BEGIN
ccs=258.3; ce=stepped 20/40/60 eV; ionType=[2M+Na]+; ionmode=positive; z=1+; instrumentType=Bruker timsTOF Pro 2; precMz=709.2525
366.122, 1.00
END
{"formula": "C21H17N3O2", "fragments": "366.122 C21H17N3NaO2+", "rdbe": "15"}
